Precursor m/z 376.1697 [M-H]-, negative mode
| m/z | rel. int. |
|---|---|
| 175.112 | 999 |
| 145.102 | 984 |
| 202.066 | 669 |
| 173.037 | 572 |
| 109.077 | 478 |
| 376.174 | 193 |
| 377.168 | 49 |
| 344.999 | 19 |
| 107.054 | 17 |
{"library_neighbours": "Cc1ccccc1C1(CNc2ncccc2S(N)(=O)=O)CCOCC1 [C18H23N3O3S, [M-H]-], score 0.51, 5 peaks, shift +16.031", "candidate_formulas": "C19H27N3O3S (-0.9 ppm), C19H30ClF2NS (+3.8 ppm), C16H28FN3O4S (-3.9 ppm), C15H28F4NO3P (+7.1 ppm), C12H21F2N9O3 (+9.1 ppm); 69 CHNOPSFCl formulas within 10 ppm", "formula": "C19H27N3O3S", "groups": "sulfonamide; benzene ring; pyrazole", "smiles": "C1COCCC1(CNS(=O)(=O)c1c(C)nn(C)c1C)c1ccccc1C", "instrument": "Bruker timsTOF Pro 2", "collision_energy": "40 eV", "ccs": "189.7"}
